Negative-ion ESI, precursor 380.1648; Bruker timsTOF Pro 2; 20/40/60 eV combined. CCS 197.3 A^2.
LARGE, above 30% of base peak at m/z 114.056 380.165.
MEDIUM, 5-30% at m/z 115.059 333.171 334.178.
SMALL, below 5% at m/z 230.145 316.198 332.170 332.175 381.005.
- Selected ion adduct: [M-H]-
- Give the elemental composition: C18H27N3O4S
- Name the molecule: 2,3-dimethyl-5-[(2R,3R)-2-methyl-3-(morpholin-4-yl)pyrrolidine-1-carbonyl]benzene-1-sulfonamide
- Annotated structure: Cc1cc(C(=O)N2CCC(N3CCOCC3)C2C)cc(S(N)(=O)=O)c1C
